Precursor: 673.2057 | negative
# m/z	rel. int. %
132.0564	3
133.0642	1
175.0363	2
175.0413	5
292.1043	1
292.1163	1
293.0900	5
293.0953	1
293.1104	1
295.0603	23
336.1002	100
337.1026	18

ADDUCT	[2M-H]-
NEUTRAL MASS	337.1063
FORMULA	C18H15N3O4
FRAGMENTS	336.1002 C18H14N3O4-, 132.0564 C7H6N3-
SMILES	C=CCOc1ccc(C(=O)Nc2cccc(-c3noc(=O)[nH]3)c2)cc1
INSTRUMENT	Bruker timsTOF Pro 2
COLLISION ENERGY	40 eV
CCS	276.0
